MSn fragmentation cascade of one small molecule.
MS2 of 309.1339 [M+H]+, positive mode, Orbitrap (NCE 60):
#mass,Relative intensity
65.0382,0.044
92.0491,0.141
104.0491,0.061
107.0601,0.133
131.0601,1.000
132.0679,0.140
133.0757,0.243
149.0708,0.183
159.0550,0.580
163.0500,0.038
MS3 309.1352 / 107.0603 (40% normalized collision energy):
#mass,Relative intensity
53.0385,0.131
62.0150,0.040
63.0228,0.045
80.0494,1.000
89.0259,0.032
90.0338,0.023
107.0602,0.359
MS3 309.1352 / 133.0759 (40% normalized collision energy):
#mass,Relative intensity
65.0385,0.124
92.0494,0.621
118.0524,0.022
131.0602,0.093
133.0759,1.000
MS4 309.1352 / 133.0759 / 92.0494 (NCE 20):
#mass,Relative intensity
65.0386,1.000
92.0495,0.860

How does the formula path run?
C17H17N4O2+, minus C11H10N2O2 gives C6H7N2+
C17H17N4O2+, minus C9H8N2O2 gives C8H9N2+, minus C2H3N gives C6H6N+
Question: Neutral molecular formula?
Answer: C17H16N4O2
Question: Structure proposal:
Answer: CC(=O)Nc1ccc(NC(=O)c2cccc3ncn(C)c23)cc1
